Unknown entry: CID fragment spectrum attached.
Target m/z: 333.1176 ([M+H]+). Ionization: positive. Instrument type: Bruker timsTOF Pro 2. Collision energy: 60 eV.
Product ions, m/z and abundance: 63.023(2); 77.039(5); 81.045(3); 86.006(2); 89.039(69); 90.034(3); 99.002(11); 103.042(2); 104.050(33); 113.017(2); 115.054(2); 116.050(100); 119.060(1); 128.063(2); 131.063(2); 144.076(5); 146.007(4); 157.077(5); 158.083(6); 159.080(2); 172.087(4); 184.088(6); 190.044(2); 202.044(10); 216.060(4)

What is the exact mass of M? 332.1096
Formula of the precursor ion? C19H17N4S+
What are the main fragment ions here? 216.060 C11H10N3S+; 202.044 C10H8N3S+; 184.088 C11H10N3+; 146.007 C8H4NS+; 116.050 C8H6N+; 104.050 C7H6N+; 89.039 C7H5+; 77.039 C6H5+
Label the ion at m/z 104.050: C7H6N+
Identify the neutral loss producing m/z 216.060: C8H7N
Which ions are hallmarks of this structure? 77.039 = phenyl
Provide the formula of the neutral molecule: C19H16N4S
What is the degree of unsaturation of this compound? 14
Functional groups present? nitrile, thioether, benzene ring
Can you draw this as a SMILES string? C=CCn1c(SCc2ccc(C#N)cc2)nnc1-c1ccccc1
